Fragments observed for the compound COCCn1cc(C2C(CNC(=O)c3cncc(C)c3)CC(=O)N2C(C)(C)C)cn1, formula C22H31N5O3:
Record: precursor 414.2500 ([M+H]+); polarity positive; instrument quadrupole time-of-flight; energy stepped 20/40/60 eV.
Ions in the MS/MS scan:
92.050 / 7 "C6H6N+", 120.045 / 9 "C7H6NO+", 127.087 / 6 "C6H11N2O+", 145.077 / 11 "C9H9N2+", 149.072 / 8 "C8H9N2O+", 161.071 / 5 "C9H9N2O+", 165.103 / 7 "C9H13N2O+", 177.103 / 8 "C10H13N2O+", 190.098 / 8 "C10H12N3O+", 205.097 / 7 "C11H13N2O2+", 210.124 / 14 "C10H16N3O2+", 222.124 / 100 "C11H16N3O2+", 266.186 / 19 "C14H24N3O2+", 278.187 / 61 "C15H24N3O2+", 358.187 / 5 "C18H24N5O3+", 414.251 / 15 "C22H32N5O3+"
